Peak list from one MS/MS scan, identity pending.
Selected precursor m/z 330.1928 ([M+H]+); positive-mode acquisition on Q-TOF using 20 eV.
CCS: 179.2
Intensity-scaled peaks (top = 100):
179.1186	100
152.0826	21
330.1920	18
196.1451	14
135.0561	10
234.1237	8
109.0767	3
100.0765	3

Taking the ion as [M+H]+, the neutral mass is 330.1928 - 1.0073 = 329.1855 Da.
With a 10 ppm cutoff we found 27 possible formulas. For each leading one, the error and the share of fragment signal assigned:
C17H23N5O2 +1.1 ppm, 100%
C12H26F3N5S -1.8 ppm, 96%
C14H24FN5O3 -2.4 ppm, 95%
C12H24ClN9 +3.7 ppm, 98%
C10H28FN7S2 +7.2 ppm, 96%
Second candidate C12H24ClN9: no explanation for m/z 100.0765. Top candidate C17H23N5O2: C5H10NO+.
We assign C17H23N5O2, which fits the MS/MS peaks best (+1.1 ppm; RDBE = 9).
Fragment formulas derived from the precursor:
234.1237 C12H16N3O2+, loss of C5H8N2
196.1451 C10H18N3O+, loss of C7H6N2O
179.1186 C10H15N2O+, loss of C7H9N3O
152.0826 C7H10N3O+, loss of C10H14N2O
135.0561 C7H7N2O+, loss of C10H17N3O
Assigned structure CCn1cc(C2OCCCC2NC(=O)Nc2cncc(C)c2)cn1; molecular formula C17H23N5O2.
